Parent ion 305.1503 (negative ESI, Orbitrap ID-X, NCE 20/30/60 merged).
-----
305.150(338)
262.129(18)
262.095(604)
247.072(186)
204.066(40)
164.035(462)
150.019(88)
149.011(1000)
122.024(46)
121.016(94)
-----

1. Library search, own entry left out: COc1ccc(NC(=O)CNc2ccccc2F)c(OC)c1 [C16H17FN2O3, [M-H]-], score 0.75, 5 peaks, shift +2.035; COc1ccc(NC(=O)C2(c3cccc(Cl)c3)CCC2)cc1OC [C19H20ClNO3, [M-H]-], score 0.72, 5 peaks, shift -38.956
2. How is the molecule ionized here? [M-H]-
3. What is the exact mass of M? 306.1580
4. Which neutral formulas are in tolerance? C16H22N2O4 (-1.2 ppm), C11H23ClN6O2 (+1.6 ppm), C16H25ClF2O (+4.5 ppm), C7H21F3N8S (+4.5 ppm); 12 CHNOPSFCl formulas within 5 ppm
5. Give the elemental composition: C16H22N2O4
6. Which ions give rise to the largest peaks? 262.095 C13H14N2O4-, 247.072 C12H11N2O4-, 164.035 C8H6NO3-
7. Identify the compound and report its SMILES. COc1cc(NC(=O)C2CCCC(=O)N2)ccc1OC(C)C
